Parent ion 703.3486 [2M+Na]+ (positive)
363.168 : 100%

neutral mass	340.1787
formula	C20H24N2O3
fragments	363.168 C20H24N2NaO3+
instrument	Bruker timsTOF Pro 2
collision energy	20 eV
ccs	258.0
